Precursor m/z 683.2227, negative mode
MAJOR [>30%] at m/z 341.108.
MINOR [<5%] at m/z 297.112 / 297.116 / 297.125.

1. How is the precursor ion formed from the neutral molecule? [2M-H]-
2. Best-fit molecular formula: C16H20ClFN2O3
3. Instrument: Bruker timsTOF Pro 2
4. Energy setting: 20 eV
5. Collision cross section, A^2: 260.2
